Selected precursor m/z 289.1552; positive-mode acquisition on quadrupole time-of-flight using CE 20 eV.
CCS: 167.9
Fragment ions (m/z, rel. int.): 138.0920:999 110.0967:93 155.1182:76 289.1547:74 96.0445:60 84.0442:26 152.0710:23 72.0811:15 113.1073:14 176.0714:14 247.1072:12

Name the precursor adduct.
[M+H]+
Formula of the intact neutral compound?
C16H20N2O3
Structure, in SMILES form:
CC1CC1N1CC(NC(=O)Cc2ccccc2O)CC1=O
Molecule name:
2-(2-hydroxyphenyl)-N-[1-(2-methylcyclopropyl)-5-oxopyrrolidin-3-yl]acetamide
